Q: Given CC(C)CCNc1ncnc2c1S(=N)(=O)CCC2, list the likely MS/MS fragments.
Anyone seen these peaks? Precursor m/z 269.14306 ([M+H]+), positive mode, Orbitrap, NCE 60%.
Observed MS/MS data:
mz,intensity,formula
236.12167,999,
166.04337,519,C7H8N3S+
112.02143,209,
133.06336,204,C7H7N3+
165.03557,198,C7H7N3S+
136.08685,191,C7H10N3+
106.05243,116,C6H6N2+
203.14178,111,C12H17N3+
147.07899,103,C8H9N3+
178.04337,94,
149.01675,94,
68.04938,93,C4H6N+
146.07126,81,C8H8N3+
134.07120,80,C7H8N3+
109.07591,74,
139.03252,65,
124.02144,63,
43.05427,61,C3H7+
164.02759,59,C7H6N3S+
95.06027,59,
